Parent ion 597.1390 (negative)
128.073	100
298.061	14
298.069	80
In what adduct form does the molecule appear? [2M-H]-. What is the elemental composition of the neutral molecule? C14H15ClFNO3. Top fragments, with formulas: 128.073 C6H10NO2-. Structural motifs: carboxylic acid, amide, benzene ring, aryl fluoride, aryl chloride. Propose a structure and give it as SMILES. O=C(Cc1ccc(F)cc1Cl)NC1CCCC1C(=O)O. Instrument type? Bruker timsTOF Pro 2. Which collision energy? 40 eV. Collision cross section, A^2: 230.5.
